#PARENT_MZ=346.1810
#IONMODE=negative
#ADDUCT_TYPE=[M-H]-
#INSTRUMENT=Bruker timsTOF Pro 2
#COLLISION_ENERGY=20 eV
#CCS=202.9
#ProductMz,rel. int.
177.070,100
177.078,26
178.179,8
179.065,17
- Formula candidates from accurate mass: C15H29N3O4S (+1.1 ppm), C18H28F3NS (-3.4 ppm), C11H28F2N5O3P (-4.3 ppm), C16H30NO5P (+6.1 ppm), C19H21N7 (+7.0 ppm); 33 CHNOPSFCl formulas within 10 ppm
- Formula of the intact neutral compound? C15H29N3O4S
- Major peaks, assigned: 177.078 C10H11NO2-, 177.070 C6H13N2O2S-
- Substructures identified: methoxy, sulfonamide, urea, piperidine
- 2D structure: COC1(CNC(=O)N2CCC(CS(N)(=O)=O)CC2)CCCCC1
- State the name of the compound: N-[(1-methoxycyclohexyl)methyl]-4-(sulfamoylmethyl)piperidine-1-carboxamide
